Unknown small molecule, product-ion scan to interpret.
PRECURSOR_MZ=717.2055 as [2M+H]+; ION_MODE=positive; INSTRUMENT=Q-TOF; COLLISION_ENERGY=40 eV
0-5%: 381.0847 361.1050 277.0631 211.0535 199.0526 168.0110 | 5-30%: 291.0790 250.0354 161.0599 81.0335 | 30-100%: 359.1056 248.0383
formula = C18H18N2O4S
rdbe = 11
groups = amide, furan, thiophene
smiles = CN(Cc1ccco1)C(=O)c1ccc(C(=O)N(C)Cc2ccco2)s1
